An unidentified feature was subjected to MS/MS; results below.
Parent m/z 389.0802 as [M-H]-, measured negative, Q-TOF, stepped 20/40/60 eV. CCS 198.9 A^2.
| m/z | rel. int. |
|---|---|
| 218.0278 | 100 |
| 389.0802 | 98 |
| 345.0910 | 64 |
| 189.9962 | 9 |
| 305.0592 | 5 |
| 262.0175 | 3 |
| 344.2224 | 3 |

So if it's [M-H]-, the molecule itself is 389.0802 + 1.0073 = 390.0875 Da.
formula_candidates=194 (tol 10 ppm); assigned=C18H18N2O6S; error=-2.8 ppm; rdbe=11
My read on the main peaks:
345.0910 C17H17N2O4S-, loss of carbon dioxide (CO2)
305.0592 C14H13N2O4S-, loss of C4H4O2
218.0278 C11H8NO2S-, loss of C7H9NO4
189.9962 C9H4NO2S-, loss of C9H13NO4
Formula C18H18N2O6S - structure O=C(O)CC1COCCN1C(=O)c1csc(-c2ccc3c(c2)OCCO3)n1.
